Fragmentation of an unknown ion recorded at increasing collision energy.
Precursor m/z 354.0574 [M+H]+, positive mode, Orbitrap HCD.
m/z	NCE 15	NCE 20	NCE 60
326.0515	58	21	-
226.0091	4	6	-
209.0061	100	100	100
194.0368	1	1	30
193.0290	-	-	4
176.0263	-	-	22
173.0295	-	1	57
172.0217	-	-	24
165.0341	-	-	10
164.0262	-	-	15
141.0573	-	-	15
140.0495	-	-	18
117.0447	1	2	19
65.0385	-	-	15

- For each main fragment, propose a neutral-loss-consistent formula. 209.0061 C10H8ClNS+; 176.0263 C10H7ClN+; 173.0295 C10H7NS+; 172.0217 C10H6NS+; 164.0262 C9H7ClN+; 141.0573 C10H7N+; 140.0495 C10H6N+
- Molecular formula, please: C17H12ClN5S
- Putative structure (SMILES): n1nnn(-c2ccccc2)c1Sc1cc(C)c2cc(Cl)ccc2n1
